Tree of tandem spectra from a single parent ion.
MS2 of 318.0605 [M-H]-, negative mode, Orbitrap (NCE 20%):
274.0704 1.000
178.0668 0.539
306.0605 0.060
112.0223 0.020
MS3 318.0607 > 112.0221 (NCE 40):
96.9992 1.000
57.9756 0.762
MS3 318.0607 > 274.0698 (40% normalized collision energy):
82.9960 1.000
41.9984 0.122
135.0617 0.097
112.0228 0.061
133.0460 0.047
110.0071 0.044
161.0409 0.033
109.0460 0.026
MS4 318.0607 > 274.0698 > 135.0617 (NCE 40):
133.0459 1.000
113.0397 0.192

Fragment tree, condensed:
C16H13FNO3S- -(C11H7FO3)-> C5H6NS-
C16H13FNO3S- -(CO2)-> C15H13FNOS- -(C6H5NOS)-> C9H8F-
formula: C16H14FNO3S
smiles: O=C(O)c1ccc(CNC(=O)C2CC2c2ccc(F)cc2)s1
